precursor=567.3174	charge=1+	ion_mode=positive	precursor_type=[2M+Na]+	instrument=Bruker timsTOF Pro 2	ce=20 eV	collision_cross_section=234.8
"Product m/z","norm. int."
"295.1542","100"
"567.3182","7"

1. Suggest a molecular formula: C15H20N4O
2. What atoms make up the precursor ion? C30H40N8NaO2+
3. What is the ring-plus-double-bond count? 8
